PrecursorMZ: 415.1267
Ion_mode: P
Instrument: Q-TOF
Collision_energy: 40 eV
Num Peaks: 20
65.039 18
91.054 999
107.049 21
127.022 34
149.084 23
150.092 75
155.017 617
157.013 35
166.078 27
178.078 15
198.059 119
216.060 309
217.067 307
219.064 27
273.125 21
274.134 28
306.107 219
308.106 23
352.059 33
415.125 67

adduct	[M+H]+
formula	C20H22N4O2S2
smiles	CN(C)S(=O)(=O)c1cccc(CSc2nc(C3CC3)n(-c3ccccc3)n2)c1
